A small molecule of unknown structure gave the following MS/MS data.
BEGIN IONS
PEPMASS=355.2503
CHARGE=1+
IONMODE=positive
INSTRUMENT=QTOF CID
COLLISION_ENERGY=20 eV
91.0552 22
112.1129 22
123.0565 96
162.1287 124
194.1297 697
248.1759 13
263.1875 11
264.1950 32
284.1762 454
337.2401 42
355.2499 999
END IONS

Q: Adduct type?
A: [M+H]+
Q: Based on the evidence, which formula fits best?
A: C21H30N4O
Q: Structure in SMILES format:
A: CCn1cnc(C(=O)N2CC(C)(C)N(Cc3ccccc3)CC2(C)C)c1
